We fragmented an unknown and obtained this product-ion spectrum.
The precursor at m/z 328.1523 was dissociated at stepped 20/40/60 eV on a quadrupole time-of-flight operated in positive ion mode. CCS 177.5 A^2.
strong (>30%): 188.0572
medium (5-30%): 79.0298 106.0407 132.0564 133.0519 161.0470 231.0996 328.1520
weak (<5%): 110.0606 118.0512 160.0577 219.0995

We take [M+H]+, so the intact neutral weighs 328.1523 - 1.0073 = 327.1450 Da.
Elemental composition C15H17N7O2 (+2.0 ppm, RDBE 11), picked from 43 formulas within 10 ppm.
Fragment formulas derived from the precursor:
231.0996 C10H11N6O+, loss of C5H7NO
188.0572 C8H6N5O+, loss of C7H12N2O
133.0519 C6H5N4+, loss of C9H13N3O2
132.0564 C7H6N3+, loss of C8H12N4O2
110.0606 C6H8NO+, loss of C9H10N6O
79.0298 C4H3N2+, loss of C11H15N5O2
Substructures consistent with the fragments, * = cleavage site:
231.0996 *CN(C)C(=O)Nc1cnn(-c2ncccn2)c1
188.0572 *C(=O)Nc1cnn(-c2ncccn2)c1
110.0606 *Cc1c(C)noc1C
79.0298 *c1ncccn1
Formula C15H17N7O2 - structure Cc1noc(C)c1CN(C)C(=O)Nc1cnn(-c2ncccn2)c1.
